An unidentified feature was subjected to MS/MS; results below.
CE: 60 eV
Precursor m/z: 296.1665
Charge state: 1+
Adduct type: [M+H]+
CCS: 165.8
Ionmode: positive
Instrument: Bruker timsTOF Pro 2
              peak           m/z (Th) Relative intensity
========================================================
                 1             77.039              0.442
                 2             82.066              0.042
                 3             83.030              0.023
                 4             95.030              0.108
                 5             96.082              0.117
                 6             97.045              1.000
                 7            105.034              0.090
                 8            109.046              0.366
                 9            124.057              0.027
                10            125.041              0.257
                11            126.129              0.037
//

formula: C16H22FNO3
smiles: CCCC1(CO)CCN(C(C(=O)O)c2ccccc2F)C1
